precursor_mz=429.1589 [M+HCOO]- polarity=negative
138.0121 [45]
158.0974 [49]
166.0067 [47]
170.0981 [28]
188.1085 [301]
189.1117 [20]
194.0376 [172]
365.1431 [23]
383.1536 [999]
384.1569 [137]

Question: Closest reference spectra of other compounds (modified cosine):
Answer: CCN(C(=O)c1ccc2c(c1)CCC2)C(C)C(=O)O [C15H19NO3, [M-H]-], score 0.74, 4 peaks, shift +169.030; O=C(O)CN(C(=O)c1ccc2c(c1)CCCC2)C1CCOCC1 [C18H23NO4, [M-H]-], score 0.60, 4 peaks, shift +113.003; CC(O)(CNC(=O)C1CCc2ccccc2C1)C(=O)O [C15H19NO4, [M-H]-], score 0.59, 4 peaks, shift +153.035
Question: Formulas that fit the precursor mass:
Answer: C22H25ClN2O2 (+0.6 ppm), C9H24ClF3N8O3 (-1.3 ppm), C18H18F2N8 (-4.0 ppm), C12H25FN6O5S (+4.1 ppm); 100 CHNOPSFCl formulas within 10 ppm
Question: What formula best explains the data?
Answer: C22H25ClN2O2
Question: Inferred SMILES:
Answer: C1CC2(CCO1)CN(C(C)C(=O)NCc1ccc(Cl)cc1)c1ccccc12
Question: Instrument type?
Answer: Bruker timsTOF Pro 2
Question: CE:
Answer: 40 eV
Question: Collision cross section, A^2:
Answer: 200.5
